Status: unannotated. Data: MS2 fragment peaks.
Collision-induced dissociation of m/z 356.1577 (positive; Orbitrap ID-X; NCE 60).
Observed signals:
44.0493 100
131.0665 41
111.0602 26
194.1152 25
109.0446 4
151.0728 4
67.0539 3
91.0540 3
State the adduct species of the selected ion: [M+H]+
Empirical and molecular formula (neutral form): C17H20F3N3O2
SMILES: CN(Cc1nnc(-c2ccccc2O)o1)C1CCC(C(F)(F)F)CC1
